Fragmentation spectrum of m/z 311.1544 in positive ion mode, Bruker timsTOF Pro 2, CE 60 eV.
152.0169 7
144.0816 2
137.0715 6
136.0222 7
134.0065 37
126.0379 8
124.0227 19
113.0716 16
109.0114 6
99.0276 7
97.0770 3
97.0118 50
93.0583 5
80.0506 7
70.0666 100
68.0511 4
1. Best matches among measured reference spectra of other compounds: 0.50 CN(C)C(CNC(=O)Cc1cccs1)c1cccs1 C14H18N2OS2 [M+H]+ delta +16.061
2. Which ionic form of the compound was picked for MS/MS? [M+H]+
3. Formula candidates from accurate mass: C9H17F3N8O (-2.0 ppm), C14H22N4O2S (+2.5 ppm), C11H20F6N2O (-2.8 ppm), C19H19FN2O (-3.3 ppm); 29 CHNOPSFCl formulas within 10 ppm
4. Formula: C14H22N4O2S
5. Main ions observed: 134.0065 C7H4NS+; 126.0379 C6H8NS+; 124.0227 C6H6NS+; 113.0716 C5H9N2O+; 99.0276 C5H7S+; 97.0118 C5H5S+; 80.0506 C5H6N+; 70.0666 C4H8N+
6. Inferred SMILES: CN(C)C(CNC(=O)N1CCCC1C(N)=O)c1cccs1
